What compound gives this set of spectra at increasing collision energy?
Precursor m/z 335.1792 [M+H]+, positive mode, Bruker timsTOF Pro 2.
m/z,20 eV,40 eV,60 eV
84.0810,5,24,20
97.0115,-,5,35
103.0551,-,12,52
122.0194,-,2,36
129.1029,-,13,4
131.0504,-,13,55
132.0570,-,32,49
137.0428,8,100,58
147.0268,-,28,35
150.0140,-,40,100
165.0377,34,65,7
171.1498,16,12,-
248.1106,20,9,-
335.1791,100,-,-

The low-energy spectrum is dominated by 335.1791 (C18H27N2O2S+), the high-energy spectrum by 150.0140 (C8H6OS+).
1. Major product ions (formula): 248.1106 C14H18NOS+, 171.1498 C9H19N2O+, 165.0377 C9H9OS+, 150.0140 C8H6OS+, 147.0268 C9H7S+, 137.0428 C8H9S+, 132.0570 C9H8O+, 131.0504 C9H7O+
2. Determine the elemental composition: C18H26N2O2S
3. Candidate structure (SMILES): c1(C2CC2C(=O)N2CC(C)C(N3CCOCC3)C2)ccc(C)s1
